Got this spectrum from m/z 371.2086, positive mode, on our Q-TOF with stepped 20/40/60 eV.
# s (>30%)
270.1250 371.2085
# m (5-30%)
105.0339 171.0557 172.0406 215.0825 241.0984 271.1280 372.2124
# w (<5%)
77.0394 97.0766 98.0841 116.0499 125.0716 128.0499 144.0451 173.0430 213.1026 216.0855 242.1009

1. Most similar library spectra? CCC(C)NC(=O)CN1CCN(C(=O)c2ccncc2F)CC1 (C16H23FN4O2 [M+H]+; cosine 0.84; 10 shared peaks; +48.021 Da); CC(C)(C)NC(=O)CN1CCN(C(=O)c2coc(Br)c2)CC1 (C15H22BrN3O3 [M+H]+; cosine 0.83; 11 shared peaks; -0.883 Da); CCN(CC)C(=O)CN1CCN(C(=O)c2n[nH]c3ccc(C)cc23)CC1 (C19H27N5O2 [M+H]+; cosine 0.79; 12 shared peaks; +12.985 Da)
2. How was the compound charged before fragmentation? [M+H]+
3. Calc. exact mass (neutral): 370.2005
4. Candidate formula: C20H26N4O3
5. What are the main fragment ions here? 270.1250 C15H16N3O2+, 241.0984 C14H13N2O2+, 215.0825 C12H11N2O2+, 172.0406 C10H6NO2+, 171.0557 C10H7N2O+, 116.0499 C8H6N+
6. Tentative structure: CCN(CC)C(=O)CN1CCN(C(=O)c2cc(-c3ccccc3)on2)CC1
